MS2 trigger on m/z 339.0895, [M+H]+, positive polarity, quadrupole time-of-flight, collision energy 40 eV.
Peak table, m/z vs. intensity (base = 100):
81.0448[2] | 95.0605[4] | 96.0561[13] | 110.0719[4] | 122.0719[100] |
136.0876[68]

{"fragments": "136.0876 C7H10N3+, 122.0719 C6H8N3+, 110.0719 C5H8N3+, 96.0561 C4H6N3+", "formula": "C15H13F3N4S", "rdbe": "10", "smiles": "Cc1nnc(CSc2ccc(C#N)c(C(F)(F)F)c2)n1C1CC1"}
